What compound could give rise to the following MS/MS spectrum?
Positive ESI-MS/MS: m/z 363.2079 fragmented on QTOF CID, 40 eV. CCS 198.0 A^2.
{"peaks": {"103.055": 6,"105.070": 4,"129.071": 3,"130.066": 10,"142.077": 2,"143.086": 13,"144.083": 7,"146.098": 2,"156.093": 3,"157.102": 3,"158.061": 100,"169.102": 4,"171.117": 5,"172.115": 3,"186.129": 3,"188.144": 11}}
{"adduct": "[M+H]+", "neutral_mass": "362.1994", "precursor_ion": "C23H27N2O2+", "formula": "C23H26N2O2", "smiles": "Cc1cccc(CC2(O)CCN(C(=O)c3cc4ccc(C)cc4[nH]3)CC2)c1"}
